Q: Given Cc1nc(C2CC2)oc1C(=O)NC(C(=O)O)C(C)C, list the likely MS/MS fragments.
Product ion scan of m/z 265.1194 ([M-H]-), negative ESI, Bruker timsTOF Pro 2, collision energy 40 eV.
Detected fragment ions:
81.035:28 83.051:8 84.046:10 94.066:11 108.046:100 122.061:96 124.077:9 150.055:5
Collision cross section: 170.8
